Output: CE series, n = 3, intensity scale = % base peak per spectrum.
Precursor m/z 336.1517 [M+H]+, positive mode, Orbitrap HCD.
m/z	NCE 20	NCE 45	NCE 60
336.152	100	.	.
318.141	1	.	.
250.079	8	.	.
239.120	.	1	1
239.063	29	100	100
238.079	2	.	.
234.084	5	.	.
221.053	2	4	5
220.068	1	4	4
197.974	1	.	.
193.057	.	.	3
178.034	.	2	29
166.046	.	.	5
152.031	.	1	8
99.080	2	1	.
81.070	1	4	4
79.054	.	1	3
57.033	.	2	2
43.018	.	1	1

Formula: C17H19F2N3O2
Smiles: Cc1cc(C(=O)NCC2CCCOC2)nn1-c1ccc(F)cc1F
